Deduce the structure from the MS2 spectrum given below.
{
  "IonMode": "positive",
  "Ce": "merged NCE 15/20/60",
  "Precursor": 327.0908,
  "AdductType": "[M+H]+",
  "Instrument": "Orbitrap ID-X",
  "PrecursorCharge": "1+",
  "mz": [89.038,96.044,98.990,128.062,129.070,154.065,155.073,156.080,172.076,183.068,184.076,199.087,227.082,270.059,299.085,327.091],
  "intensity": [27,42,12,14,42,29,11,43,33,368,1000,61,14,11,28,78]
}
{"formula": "C16H14N4O2S", "smiles": "Cc1nnsc1C(=O)NCc1cccc(Oc2ccccn2)c1"}
